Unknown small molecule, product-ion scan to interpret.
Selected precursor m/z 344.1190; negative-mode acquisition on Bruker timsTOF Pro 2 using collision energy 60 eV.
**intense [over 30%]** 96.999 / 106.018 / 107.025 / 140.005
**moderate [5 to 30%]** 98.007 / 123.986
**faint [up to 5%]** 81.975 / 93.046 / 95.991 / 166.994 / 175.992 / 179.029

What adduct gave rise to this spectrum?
[M-H]-
Annotated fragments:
179.029 C8H7N2OS-, 123.986 C5H2NOS-, 98.007 C4H4NS-, 96.999 C4H3NS-
So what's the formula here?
C16H19N5O2S
Candidate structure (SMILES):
Cc1ncc2c(n1)CN(C(C)C(=O)Nc1sccc1C(N)=O)CC2
